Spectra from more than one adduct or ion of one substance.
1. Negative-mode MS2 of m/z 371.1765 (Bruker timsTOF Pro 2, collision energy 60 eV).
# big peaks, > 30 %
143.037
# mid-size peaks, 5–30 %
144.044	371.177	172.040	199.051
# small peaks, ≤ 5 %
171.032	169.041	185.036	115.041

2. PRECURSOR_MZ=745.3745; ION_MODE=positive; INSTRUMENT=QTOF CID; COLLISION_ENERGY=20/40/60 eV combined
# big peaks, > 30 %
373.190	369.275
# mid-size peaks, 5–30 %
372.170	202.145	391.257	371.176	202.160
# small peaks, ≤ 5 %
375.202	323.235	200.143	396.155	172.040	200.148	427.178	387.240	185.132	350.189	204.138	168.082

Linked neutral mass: 372.1838 from 371.1765 as [M-H]-; 372.1836 from 745.3745 as [2M+H]+
1. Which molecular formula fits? C24H24N2O2
2. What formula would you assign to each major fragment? from the [M-H]- precursor, 199.051 C11H7N2O2-, 172.040 C10H6NO2-, 171.032 C10H5NO2-, 144.044 C9H6NO-, 143.037 C9H5NO-
3. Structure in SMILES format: O=C(c1c[nH]c(=O)c2ccccc12)N1CC(c2ccccc2)C2CCCCC21
